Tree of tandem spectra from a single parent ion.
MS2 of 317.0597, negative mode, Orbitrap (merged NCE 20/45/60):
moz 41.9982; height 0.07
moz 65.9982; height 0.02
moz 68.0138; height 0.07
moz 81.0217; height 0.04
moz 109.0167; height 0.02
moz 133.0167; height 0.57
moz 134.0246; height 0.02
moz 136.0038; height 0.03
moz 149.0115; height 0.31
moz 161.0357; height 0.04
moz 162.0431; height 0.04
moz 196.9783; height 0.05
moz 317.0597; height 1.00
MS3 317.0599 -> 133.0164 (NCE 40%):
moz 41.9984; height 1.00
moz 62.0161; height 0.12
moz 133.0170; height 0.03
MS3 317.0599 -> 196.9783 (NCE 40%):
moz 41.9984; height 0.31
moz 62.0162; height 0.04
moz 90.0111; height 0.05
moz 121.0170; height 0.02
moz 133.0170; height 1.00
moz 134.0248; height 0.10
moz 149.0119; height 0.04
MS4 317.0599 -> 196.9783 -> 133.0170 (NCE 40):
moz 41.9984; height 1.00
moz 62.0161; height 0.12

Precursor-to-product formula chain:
C15H13N2O4S- -(C8H10NO2S)-> C7H3NO2-
C15H13N2O4S- -(C8H10N)-> C7H3NO4S- -(O2S)-> C7H3NO2-
Adduct	[M-H]-
Formula	C15H14N2O4S
Smiles	CN(Cc1ccccc1)S(=O)(=O)c1ccc2[nH]c(=O)oc2c1
